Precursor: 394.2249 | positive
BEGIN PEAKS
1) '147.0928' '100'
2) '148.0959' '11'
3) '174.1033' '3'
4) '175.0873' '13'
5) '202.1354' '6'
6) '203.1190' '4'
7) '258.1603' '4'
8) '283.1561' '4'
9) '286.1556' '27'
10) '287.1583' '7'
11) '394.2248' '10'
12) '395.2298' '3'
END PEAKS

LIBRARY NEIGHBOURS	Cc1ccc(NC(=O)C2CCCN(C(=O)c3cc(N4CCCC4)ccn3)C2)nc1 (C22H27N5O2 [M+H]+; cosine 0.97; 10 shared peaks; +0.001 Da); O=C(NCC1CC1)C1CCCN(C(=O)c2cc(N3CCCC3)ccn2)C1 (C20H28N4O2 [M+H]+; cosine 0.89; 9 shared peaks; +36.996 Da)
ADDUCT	[M+H]+
FORMULA	C22H27N5O2
RDBE	12
SMILES	Cc1cccc(NC(=O)C2CCCN(C(=O)c3cc(N4CCCC4)ccn3)C2)n1
INSTRUMENT	Bruker timsTOF Pro 2
COLLISION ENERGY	40 eV
CCS	205.1
